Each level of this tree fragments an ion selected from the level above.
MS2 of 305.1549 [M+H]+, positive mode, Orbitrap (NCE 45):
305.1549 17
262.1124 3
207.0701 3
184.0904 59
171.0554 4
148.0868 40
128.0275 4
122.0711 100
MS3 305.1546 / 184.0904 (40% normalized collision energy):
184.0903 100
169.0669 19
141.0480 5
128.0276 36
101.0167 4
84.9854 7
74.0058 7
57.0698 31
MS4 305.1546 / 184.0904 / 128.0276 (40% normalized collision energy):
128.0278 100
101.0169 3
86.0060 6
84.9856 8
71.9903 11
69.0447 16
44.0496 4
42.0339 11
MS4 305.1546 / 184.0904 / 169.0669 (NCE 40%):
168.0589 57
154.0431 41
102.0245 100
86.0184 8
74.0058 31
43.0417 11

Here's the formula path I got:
C14H21N6S+, minus C6H7N3 gives C8H14N3S+, minus C4H8 gives C4H6N3S+
C14H21N6S+, minus C6H7N3 gives C8H14N3S+, minus CH3 gives C7H11N3S+
{"formula": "C14H20N6S", "smiles": "CC(C)(C)c1nnc(N2CCN(c3ncccn3)CC2)s1"}
